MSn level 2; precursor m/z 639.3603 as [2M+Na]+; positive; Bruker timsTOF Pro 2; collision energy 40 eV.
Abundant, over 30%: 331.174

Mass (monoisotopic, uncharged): 308.1848. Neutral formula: C15H24N4O3. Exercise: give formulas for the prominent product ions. 331.174 C15H24N4NaO3+. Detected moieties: amide, morpholine, pyrazole. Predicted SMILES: Cc1cc(C(=O)NCC(=O)N2CCOCC2)nn1C(C)(C)C.
